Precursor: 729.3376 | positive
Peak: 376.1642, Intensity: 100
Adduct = [2M+Na]+
Formula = C20H23N3O3
Fragments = 376.1642 C20H23N3NaO3+
Instrument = Bruker timsTOF Pro 2
Collision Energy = stepped 20/40/60 eV
Ccs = 278.9
